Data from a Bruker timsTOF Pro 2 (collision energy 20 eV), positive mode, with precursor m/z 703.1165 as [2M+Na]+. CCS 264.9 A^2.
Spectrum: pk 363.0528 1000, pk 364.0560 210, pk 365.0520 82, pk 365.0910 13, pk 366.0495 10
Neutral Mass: 340.0630
Formula: C16H12N4O3S
